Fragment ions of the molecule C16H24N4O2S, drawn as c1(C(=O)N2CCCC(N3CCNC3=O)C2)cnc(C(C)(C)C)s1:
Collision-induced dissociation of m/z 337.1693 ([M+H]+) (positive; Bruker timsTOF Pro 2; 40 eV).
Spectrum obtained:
	(168.049, 100)
	(140.054, 58)
	(83.991, 16)
	(196.109, 11)
	(153.103, 6)
	(251.122, 5)
	(99.056, 5)
	(110.061, 3)
	(152.119, 3)
	(87.056, 2)
Collision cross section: 181.3
